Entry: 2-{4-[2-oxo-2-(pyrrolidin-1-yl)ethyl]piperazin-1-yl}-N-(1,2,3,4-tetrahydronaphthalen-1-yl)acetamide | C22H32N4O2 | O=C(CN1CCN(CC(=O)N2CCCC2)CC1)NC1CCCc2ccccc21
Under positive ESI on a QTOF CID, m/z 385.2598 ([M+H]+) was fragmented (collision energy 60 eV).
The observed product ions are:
Abundant (30-100%): m/z 91.0547 [C7H7+],98.0844 [C5H10N2+],111.0920 [C6H11N2+],131.0860 [C10H11+]
Less abundant (5-30%): m/z 97.0766 [C5H9N2+],115.0546 [C9H7+],116.0623 [C9H8+],129.0702 [C10H9+]
CCS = 205.2
